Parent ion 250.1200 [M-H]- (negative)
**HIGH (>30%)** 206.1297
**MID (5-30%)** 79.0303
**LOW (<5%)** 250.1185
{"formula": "C12H17N3O3", "smiles": "CCC(C)(CC)NC(=O)c1cnc(C(=O)O)cn1", "instrument": "Bruker timsTOF Pro 2", "collision_energy": "20 eV", "ccs": "262.2"}
